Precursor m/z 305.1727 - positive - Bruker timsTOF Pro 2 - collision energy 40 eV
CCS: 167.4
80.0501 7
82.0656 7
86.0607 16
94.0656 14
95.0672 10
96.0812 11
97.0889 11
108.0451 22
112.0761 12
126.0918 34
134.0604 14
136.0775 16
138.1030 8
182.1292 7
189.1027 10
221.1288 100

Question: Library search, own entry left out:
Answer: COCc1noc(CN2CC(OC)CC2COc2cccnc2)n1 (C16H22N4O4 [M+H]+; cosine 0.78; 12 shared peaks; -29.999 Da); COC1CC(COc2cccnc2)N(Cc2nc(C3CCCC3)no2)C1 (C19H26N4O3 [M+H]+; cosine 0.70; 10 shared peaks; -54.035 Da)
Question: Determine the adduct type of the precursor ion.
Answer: [M+H]+
Question: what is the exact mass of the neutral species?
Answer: 304.1648
Question: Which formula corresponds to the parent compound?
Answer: C14H20N6O2
Question: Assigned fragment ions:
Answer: 221.1288 C12H17N2O2+; 136.0775 C8H10NO+; 134.0604 C8H8NO+; 126.0918 C7H12NO+; 112.0761 C6H10NO+; 108.0451 C6H6NO+; 94.0656 C6H8N+; 86.0607 C4H8NO+
Question: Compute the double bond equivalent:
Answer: 8
Question: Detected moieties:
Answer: methoxy; tertiary amine; pyridine; pyrrolidine
Question: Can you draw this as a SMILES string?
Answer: COC1CC(COc2cccnc2)N(Cc2nnnn2C)C1
Question: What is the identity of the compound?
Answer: 3-{[(2S,4R)-4-methoxy-1-[(1-methyl-1H-1,2,3,4-tetrazol-5-yl)methyl]pyrrolidin-2-yl]methoxy}pyridine
